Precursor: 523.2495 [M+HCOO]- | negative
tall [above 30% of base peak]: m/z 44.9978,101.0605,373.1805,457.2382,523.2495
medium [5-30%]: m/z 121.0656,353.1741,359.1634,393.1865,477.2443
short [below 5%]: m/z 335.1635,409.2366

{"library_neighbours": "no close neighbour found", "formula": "C27H36F2O5", "precursor_ion": "C28H37F2O7-", "smiles": "C(CCC)C(=O)OCC(=O)C1C(C)CC2C3CC(F)C4=CC(=O)C=CC4(C)C3(F)C(O)CC21C", "name": "diflucortolone valerate", "instrument": "Orbitrap ID-X, MSn scans merged into one pseudo-MS2", "collision_energy": "merged NCE 20/30/40/60"}
